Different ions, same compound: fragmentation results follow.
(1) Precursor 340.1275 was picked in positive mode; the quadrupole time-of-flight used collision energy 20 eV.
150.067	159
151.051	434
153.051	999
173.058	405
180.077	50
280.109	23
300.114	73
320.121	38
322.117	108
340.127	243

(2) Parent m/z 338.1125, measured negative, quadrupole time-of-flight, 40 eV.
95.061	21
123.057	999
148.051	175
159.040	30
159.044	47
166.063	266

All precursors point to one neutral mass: 339.1202 from 340.1275 as [M+H]+, 339.1198 from 338.1125 as [M-H]-.
{"formula": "C16H16F3N3O2", "fragments": "from the [M+H]+ precursor, 322.117 C16H15F3N3O+; 173.058 C9H8F3+; 153.051 C9H7F2+; 151.051 C7H7N2O2+; 150.067 C7H8N3O+", "smiles": "C(F)(F)(F)c1ccc(CCNC(=O)c2c(C)c(C)n[nH]c2=O)cc1"}
